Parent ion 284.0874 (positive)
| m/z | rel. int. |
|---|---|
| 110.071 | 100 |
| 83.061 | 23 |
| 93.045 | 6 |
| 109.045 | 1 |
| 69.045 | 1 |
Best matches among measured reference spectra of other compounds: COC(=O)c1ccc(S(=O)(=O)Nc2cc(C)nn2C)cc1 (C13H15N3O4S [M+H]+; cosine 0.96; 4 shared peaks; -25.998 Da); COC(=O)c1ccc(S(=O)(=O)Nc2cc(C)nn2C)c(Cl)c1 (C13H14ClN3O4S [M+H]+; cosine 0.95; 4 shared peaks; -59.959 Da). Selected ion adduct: [M+H]+. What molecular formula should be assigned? C12H14FN3O2S. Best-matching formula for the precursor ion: C12H15FN3O2S+. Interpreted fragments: 110.071 C5H8N3+, 93.045 C5H5N2+, 83.061 C4H7N2+. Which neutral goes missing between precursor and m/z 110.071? C7H7FO2S. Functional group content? sulfonamide, benzene ring, pyrazole, aryl fluoride. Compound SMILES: Cc1cc(NS(=O)(=O)c2cc(F)ccc2C)n(C)n1. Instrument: Bruker timsTOF Pro 2. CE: 60 eV. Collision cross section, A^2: 160.9.
